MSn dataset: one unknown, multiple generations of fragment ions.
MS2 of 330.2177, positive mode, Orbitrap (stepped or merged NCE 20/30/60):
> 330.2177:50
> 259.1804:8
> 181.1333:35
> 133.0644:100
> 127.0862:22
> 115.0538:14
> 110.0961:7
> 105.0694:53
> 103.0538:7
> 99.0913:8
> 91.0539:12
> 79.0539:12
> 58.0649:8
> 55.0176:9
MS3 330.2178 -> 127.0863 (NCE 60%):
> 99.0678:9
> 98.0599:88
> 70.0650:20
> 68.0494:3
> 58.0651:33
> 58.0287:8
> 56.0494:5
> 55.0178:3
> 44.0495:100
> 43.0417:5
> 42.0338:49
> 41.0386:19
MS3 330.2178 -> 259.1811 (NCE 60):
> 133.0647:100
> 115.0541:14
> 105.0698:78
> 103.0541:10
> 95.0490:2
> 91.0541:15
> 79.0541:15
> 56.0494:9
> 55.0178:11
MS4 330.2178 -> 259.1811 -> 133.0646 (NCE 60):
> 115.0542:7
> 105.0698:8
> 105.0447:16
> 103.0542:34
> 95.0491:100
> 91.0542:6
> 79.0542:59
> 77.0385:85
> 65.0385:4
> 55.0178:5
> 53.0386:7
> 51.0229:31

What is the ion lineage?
C19H28N3O2+ -(C13H17NO)-> C6H11N2O+
C19H28N3O2+ -(C3H5NO)-> C16H23N2O+ -(C7H14N2)-> C9H9O+
{"adduct": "[M+H]+", "formula": "C19H27N3O2", "smiles": "CCc1ccccc1C(=O)NC1CCN(C2CCN(C)C2=O)CC1"}
